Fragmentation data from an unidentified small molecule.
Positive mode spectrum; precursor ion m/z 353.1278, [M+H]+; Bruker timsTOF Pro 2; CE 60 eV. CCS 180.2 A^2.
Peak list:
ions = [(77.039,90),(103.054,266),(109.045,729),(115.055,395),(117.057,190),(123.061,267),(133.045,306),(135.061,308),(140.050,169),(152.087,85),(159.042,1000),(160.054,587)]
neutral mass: 352.1199
formula: C18H16F4N2O
rdbe: 10
smiles: O=C(NCc1cccc(C(F)(F)F)c1)N1CCc2c(F)cccc2C1
